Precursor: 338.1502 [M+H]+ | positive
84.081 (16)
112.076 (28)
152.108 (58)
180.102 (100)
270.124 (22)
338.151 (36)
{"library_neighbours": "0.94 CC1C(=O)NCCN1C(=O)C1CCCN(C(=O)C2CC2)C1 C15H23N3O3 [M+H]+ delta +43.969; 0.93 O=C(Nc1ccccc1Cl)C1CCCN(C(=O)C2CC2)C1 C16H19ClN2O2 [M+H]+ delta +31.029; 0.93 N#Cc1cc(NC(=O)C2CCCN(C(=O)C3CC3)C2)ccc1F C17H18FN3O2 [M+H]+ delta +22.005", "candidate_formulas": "C19H19N3O3 (+0.8 ppm), C18H24ClNO3 (-4.6 ppm), C14H28ClN3S2 (+4.8 ppm), C9H20ClF4N7 (+7.2 ppm), C13H24ClN3O5 (+7.3 ppm); 50 CHNOPSFCl formulas within 10 ppm", "formula": "C19H19N3O3", "precursor_ion": "C19H20N3O3+", "fragments": "270.124 C15H16N3O2+; 152.108 C9H14NO+; 112.076 C6H10NO+; 84.081 C5H10N+", "diagnostic_ions": "84.081 = tetrahydropyridinium (piperidine type)", "rdbe": "12", "smiles": "O=C(C1CC1)N1CCCC(c2nc(-c3cc4ccccc4o3)no2)C1", "instrument": "Bruker timsTOF Pro 2", "collision_energy": "20 eV", "ccs": "177.5"}
